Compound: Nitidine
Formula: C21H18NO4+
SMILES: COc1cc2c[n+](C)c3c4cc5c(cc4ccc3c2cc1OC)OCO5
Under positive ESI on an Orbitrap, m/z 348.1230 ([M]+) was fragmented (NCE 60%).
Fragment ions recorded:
232.076 (12)  246.092 (12)  260.071 (9)  274.087 (13)(C18H12NO2+)  275.095 (35)(C18H13NO2+)  276.103 (9)(C18H14NO2+)  286.087 (6)(C19H12NO2+)  287.095 (12)(C19H13NO2+)  288.103 (6)(C19H14NO2+)  290.082 (50)(C18H12NO3+)  302.082 (6)(C19H12NO3+)  303.090 (10)(C19H13NO3+)  304.098 (84)(C19H14NO3+)  318.077 (20)(C19H12NO4+)  332.092 (100)(C20H14NO4+)  333.100 (8)(C20H15NO4+)  348.124 (6)(C21H18NO4+)
